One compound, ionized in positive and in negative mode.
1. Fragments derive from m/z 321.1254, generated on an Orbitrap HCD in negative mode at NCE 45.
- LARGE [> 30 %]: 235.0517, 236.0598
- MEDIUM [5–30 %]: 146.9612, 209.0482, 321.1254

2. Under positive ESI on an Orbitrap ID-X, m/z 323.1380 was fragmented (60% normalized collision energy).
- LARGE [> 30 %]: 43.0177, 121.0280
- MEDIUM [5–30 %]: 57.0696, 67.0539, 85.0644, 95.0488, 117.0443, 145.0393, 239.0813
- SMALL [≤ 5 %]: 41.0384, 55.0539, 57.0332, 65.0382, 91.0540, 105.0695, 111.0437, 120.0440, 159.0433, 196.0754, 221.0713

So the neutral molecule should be 322.1327 from 321.1254 as [M-H]-; 322.1307 from 323.1380 as [M+H]+.
{"formula": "C19H18N2O3", "fragments": "from the [M-H]- precursor, 236.0598 C14H8N2O2-; 235.0517 C14H7N2O2-; 209.0482 C13H7NO2-", "smiles": "N#Cc1ccccc1NC(=O)c1ccc(OCC2CCCO2)cc1"}
